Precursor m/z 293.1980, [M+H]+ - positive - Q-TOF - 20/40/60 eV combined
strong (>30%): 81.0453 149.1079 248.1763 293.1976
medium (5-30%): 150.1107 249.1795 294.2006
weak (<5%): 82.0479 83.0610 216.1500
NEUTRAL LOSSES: CH3NO (formamide (or NH3 + CO)) to 248.1763
FORMULA: C15H24N4O2
SMILES: COC1CC(C(N)=O)N(Cc2ccn(C3CCCC3)n2)C1
